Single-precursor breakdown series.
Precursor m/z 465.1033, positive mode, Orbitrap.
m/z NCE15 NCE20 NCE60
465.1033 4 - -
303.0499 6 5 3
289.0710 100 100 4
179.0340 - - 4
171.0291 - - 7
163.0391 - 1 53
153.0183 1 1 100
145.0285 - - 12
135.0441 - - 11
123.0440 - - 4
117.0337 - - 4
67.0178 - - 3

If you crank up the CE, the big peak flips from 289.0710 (C15H13O6+) to 153.0183 (C7H5O4+).
Adduct: [M+H]+
Fragments: 289.0710 C15H13O6+; 163.0391 C9H7O3+; 153.0183 C7H5O4+; 145.0285 C9H5O2+; 135.0441 C8H7O2+
Formula: C21H20O12
Class: Flavonoids / Flavonoid glycosides
Smiles: O=C1CC(c2ccc(O)c(O)c2)Oc2cc(OC3OC(C(=O)O)C(O)C(O)C3O)cc(O)c21
Name: Eriodictyol 7-O-glucuronide
Reported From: Chrysanthemum x morifolium, Chrysanthemum indicum
